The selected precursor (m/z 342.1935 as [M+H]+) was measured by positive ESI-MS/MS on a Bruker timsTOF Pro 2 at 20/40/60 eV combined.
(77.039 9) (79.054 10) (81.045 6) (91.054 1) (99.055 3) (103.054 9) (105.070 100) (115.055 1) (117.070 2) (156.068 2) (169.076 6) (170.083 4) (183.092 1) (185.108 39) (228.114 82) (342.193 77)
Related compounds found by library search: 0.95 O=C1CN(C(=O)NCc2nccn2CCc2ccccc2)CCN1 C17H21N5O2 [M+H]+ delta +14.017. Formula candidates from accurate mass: C13H26F3N5S (+0.4 ppm), C16H28N3O3P (-1.8 ppm), C18H23N5O2 (+3.1 ppm), C23H23N3 (-8.7 ppm); 30 CHNOPSFCl formulas within 10 ppm. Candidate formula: C18H23N5O2. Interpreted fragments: 228.114 C13H14N3O+; 185.108 C12H13N2+; 105.070 C8H9+. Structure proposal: O=C1CCN(C(=O)NCc2nccn2CCc2ccccc2)CCN1.
